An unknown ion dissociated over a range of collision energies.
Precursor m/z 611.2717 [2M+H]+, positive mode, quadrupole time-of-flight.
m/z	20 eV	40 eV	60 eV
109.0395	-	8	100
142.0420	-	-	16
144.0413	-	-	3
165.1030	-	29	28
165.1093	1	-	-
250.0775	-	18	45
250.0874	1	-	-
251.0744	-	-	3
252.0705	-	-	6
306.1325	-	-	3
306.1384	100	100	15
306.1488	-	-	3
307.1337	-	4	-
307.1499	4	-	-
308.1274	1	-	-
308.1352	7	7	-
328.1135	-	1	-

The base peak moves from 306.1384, C14H20N5OS+, at the lowest energy to 109.0395, C5H5N2O+, at the highest.
fragments	306.1384 C14H20N5OS+, 165.1030 C9H13N2O+, 142.0420 C5H8N3S+, 109.0395 C5H5N2O+
formula	C14H19N5OS
smiles	Cc1c(C(=O)Nc2nnc(C3CC3)s2)cnn1C(C)(C)C
name	1-tert-butyl-N-(5-cyclopropyl-1,3,4-thiadiazol-2-yl)-5-methyl-1H-pyrazole-4-carboxamide
